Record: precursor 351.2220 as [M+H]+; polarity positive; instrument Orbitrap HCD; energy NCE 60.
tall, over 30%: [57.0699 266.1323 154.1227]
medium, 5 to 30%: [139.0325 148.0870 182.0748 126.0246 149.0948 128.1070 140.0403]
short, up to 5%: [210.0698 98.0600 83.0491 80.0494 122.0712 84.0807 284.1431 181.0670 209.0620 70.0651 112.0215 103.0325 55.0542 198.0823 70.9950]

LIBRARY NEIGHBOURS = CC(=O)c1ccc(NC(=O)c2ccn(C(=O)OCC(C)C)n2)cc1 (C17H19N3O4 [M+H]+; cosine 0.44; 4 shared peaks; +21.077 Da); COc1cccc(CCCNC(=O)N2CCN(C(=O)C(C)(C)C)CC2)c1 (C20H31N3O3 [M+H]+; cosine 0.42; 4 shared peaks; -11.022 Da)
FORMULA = C18H30N4OS
FRAGMENTS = 266.1323 C13H20N3OS+; 182.0748 C8H12N3S+; 154.1227 C9H16NO+; 139.0325 C6H7N2S+; 57.0699 C4H9+
DIAGNOSTIC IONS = 57.0699 = butyl cation
NAME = 2,2-DIMETHYL-1-(4-{4-[(PIPERIDIN-1-YL)METHYL]-1,3-THIAZOL-2-YL}PIPERAZIN-1-YL)PROPAN-1-ONE
SMILES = CC(C)(C)C(=O)N1CCN(c2nc(CN3CCCCC3)cs2)CC1
